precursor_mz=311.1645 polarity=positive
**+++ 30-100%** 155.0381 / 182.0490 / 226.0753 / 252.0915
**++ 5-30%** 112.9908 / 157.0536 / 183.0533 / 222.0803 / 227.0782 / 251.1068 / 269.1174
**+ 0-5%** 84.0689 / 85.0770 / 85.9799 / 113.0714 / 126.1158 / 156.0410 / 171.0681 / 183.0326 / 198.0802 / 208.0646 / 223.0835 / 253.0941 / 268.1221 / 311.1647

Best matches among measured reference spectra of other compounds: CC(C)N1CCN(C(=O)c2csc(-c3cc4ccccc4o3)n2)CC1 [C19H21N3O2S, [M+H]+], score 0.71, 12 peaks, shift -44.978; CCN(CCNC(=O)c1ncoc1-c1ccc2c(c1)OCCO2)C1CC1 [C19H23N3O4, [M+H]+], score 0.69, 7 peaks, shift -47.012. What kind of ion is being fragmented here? [M+H]+. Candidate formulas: C15H23ClN4O (+3.8 ppm), C14H23N4O2P (+4.4 ppm), C15H22F4O2 (+5.3 ppm); 32 CHNOPSFCl formulas within 10 ppm. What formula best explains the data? C15H23ClN4O. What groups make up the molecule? amide, tertiary amine, piperazine, pyrimidine, aryl chloride. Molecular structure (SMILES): CC(C)c1ncc(Cl)c(C(=O)N2CCN(C(C)C)CC2)n1. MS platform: Bruker timsTOF Pro 2. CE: 40 eV.
